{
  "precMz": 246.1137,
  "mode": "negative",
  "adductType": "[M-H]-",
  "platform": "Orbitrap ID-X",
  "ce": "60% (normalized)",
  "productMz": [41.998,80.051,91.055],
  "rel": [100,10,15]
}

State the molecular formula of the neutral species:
C14H17NO3
Assigned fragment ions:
91.055 C7H7-, 80.051 C5H6N-, 41.998 CNO-
What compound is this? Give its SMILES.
Cc1cccc(C(=O)NC2CCC(C(=O)O)C2)c1
